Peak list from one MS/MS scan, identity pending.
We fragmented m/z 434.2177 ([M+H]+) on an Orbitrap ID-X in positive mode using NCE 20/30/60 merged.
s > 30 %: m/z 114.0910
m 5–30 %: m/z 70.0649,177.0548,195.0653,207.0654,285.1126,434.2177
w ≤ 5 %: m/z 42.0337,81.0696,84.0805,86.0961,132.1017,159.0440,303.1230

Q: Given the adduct [M+H]+, what is the neutral mass? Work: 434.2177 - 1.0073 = 433.2104 Da.
Of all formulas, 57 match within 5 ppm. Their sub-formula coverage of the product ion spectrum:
C16H31N7O5S -0.7 ppm, 36%
C23H31NO7 +0.9 ppm, 39%
C17H32N5O6P +3.2 ppm, 32%
C16H34ClF2N5O2S +3.3 ppm, 36%
best_formula=C23H31NO7 ppm_error=+0.9 rdbe=9
MS2 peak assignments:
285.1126 C17H17O4+, loss of C6H15NO3
207.0654 C11H11O4+, loss of C12H21NO3
195.0653 C10H11O4+, loss of C13H21NO3
177.0548 C10H9O3+, loss of C13H23NO4
159.0440 C10H7O2+, loss of C13H25NO5
132.1017 C6H14NO2+, loss of C17H18O5
114.0910 C6H12NO+, loss of C17H20O6
84.0805 C5H10N+, loss of C18H22O7
70.0649 C4H8N+, loss of C19H24O7
Annotation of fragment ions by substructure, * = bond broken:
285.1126 *C(=O)CCC(C)=CCc1c(*)c2c(c(C)c1OC)COC2=O
207.0654 *Cc1c(O)c2c(c(C)c1OC)COC2=O
195.0653 *c1c(O)c2c(c(C)c1OC)COC2=O
132.1017 *OCCN1CCOCC1
Pretty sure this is mycophenolate mofetil, C23H31NO7, SMILES COc1c(C)c2c(c(O)c1CC=C(C)CCC(=O)OCCN1CCOCC1)C(=O)OC2.
